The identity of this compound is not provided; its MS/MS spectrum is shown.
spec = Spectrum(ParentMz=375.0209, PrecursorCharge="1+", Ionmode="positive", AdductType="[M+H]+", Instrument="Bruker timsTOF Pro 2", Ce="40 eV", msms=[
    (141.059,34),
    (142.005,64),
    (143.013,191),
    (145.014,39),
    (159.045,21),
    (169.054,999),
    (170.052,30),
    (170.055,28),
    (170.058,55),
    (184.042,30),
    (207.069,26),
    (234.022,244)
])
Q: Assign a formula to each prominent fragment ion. 234.022 C11H8NO3S+; 142.005 C6H5ClNO+; 141.059 C10H7N+. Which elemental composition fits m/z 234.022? C11H8NO3S+. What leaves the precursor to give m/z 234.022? C6H4ClNO. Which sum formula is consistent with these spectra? C17H11ClN2O4S. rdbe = 13. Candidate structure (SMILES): O=C1Nc2ccc(S(=O)(=O)Nc3cc(Cl)ccc3O)c3cccc1c23.
